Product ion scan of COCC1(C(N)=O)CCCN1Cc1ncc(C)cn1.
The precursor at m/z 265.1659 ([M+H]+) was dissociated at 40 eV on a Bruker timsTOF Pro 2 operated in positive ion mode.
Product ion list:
- over 30%: 98.0603 [C5H8NO+],113.0839,188.1185 [C11H14N3+]
- 5 to 30%: 109.0758 [C6H9N2+],220.1453 [C12H18N3O+],80.0499 [C5H6N+],94.0665 [C6H8N+],108.0689 [C6H8N2+],147.0918 [C9H11N2+],95.0607 [C5H7N2+],162.1034 [C9H12N3+],136.0875 [C7H10N3+],107.0604 [C6H7N2+]
